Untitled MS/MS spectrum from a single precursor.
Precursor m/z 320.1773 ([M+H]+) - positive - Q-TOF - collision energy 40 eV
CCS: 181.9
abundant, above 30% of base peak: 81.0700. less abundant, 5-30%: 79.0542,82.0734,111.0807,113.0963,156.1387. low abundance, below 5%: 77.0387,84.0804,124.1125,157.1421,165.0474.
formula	C17H22FN3O2
groups	methoxy; tertiary amine; benzene ring; aryl fluoride
smiles	COC1CCC(N(C)Cc2nnc(-c3ccc(F)cc3)o2)CC1
